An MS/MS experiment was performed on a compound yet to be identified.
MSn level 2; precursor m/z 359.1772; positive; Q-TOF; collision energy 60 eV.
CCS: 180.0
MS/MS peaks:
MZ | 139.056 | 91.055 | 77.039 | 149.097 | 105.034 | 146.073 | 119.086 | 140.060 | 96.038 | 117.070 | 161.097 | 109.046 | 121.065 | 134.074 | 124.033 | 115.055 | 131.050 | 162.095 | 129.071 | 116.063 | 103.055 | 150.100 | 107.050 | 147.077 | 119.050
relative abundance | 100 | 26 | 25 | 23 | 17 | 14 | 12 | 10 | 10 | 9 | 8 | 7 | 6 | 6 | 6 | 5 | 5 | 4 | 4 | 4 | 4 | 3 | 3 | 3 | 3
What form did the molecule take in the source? [M+H]+
Formula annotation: C20H23FN2O3
Proposed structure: COc1ccc2c(c1)CCN(C(=O)NCc1ccc(OC)c(F)c1)CC2
Which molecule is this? N-[(3-fluoro-4-methoxyphenyl)methyl]-7-methoxy-2,3,4,5-tetrahydro-1H-3-benzazepine-3-carboxamide
